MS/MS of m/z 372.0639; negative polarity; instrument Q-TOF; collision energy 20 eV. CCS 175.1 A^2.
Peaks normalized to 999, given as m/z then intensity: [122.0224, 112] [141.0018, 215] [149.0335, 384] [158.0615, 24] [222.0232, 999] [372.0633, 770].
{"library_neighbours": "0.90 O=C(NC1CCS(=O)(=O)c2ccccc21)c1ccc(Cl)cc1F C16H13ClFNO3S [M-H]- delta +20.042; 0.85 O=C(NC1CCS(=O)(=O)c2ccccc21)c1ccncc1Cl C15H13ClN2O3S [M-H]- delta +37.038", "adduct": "[M-H]-", "candidate_formulas": "C15H14F3N3O3S (+1.0 ppm), C12H22Cl2N3O4P (-3.5 ppm), C12H21ClFN3O3S2 (+4.0 ppm), C18H13F2N3O2S (+4.1 ppm), C8H17ClF4N5O3P (+4.9 ppm); 149 CHNOPSFCl formulas within 10 ppm", "formula": "C15H14F3N3O3S", "precursor_ion": "C15H13F3N3O3S-", "fragments": "222.0232 C10H8NO3S-, 149.0335 C5H4F3N2-, 141.0018 C6H5O2S-", "smiles": "Cn1ncc(C(F)(F)F)c1C(=O)NC1CCS(=O)(=O)c2ccccc21"}
